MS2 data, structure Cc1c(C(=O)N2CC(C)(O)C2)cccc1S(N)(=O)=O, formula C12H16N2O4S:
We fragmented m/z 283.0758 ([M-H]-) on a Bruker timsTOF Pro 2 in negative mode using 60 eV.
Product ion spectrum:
Large [above 30% of base peak] | 77.965 [NO2S-] 78.974 [HNO2S-] 79.981 [H2NO2S-] 144.046 [C9H6NO-]
Medium [5-30%] | 61.971 [NOS-] 63.962 [O2S-] 129.034 [C9H5O-] 130.029 [C8H4NO-] 146.060 [C9H8NO-] 169.019 [C7H7NO2S-] 170.028 [C7H8NO2S-]
Small [below 5%] | 131.038 [C8H5NO-] 137.008 [C7H5OS-] 143.037 159.056 188.072 [C11H10NO2-]
